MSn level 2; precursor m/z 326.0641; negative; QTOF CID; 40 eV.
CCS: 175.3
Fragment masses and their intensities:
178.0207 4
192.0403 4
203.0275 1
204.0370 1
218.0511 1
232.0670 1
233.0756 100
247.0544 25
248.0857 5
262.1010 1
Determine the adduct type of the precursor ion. [M-H]-
Q: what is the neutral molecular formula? C13H17N3O3S2
Structure, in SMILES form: CNS(=O)(=O)Cc1nc2sc3c(c2c(=O)[nH]1)CCCCC3
